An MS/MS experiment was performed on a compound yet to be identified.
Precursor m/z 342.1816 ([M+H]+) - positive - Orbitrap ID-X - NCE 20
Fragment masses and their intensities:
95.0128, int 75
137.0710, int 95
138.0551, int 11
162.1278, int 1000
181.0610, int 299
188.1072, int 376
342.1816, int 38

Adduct [M+H]+ -> M = 342.1816 - 1.0073 = 341.1743 Da
Within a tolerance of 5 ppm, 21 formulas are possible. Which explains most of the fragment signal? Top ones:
C12H23N9OS -0.9 ppm, 79%
C19H23N3O3 +1.1 ppm, 100%
C16H24FN3O4 -2.2 ppm, 100%
C13H24N7O2P +4.1 ppm, 84%
Equal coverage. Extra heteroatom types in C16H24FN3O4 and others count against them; C19H23N3O3 stands (+1.1 ppm, RDBE 10).
Observed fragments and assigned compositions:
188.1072 C12H14NO+, loss of C7H10N2O2
181.0610 C8H9N2O3+, loss of C11H15N
162.1278 C11H16N+, loss of C8H8N2O3
137.0710 C7H9N2O+, loss of C12H15NO2
95.0128 C5H3O2+, loss of C14H21N3O
The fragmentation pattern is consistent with C1CC(Cc2ccccc2)N(C(=O)NCCNC(=O)c2ccco2)C1, formula C19H23N3O3.
